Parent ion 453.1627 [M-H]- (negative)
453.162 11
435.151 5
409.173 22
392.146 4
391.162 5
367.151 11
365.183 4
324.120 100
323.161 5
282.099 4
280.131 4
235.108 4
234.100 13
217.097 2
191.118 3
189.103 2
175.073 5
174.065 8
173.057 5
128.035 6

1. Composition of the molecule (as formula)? C20H22N8O5
2. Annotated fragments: 435.151 C20H19N8O4-; 409.173 C19H21N8O3-; 392.146 C19H18N7O3-; 391.162 C19H19N8O2-; 175.073 C7H7N6-; 174.065 C7H6N6-; 173.057 C7H5N6-; 128.035 C5H6NO3-
3. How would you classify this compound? Amino acids, peptides, and analogues
4. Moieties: carboxylic acid, amide, aniline nitrogen, benzene ring, pyrimidine
5. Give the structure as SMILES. c1(N)nc(N)nc2ncc(CN(C)c3ccc(C(=O)NC(CCC(=O)O)C(=O)O)cc3)nc12
6. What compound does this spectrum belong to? methotrexate
7. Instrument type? Orbitrap ID-X
8. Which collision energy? 30% (normalized)
